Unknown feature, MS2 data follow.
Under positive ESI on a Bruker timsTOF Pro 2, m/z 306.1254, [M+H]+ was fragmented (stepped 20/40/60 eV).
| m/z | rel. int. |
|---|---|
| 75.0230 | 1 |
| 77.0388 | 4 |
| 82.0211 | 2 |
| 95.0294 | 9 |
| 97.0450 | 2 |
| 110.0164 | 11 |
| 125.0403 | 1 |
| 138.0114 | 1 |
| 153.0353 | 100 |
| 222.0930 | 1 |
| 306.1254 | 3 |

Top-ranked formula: C15H16FN3O3
Give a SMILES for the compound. COc1ccc(C(=O)N2CCCC2c2noc(C)n2)c(F)c1
